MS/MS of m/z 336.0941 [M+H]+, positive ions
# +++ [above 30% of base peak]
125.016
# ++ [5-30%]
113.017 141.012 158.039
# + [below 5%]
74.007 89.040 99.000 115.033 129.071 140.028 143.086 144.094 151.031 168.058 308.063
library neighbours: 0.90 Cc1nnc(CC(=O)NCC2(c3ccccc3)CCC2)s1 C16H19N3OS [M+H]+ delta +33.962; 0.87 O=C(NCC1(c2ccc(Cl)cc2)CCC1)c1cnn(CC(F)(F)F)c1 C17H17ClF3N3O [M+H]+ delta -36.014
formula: C16H18ClN3OS
fragments: 158.039 C5H8N3OS+; 141.012 C5H5N2OS+; 125.016 C7H6Cl+; 115.033 C4H7N2S+; 113.017 C4H5N2S+
groups: amide, benzene ring, aryl chloride
smiles: Cc1nnc(CC(=O)NCC2(c3ccccc3Cl)CCC2)s1
instrument: Bruker timsTOF Pro 2
collision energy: 40 eV
ccs: 174.8
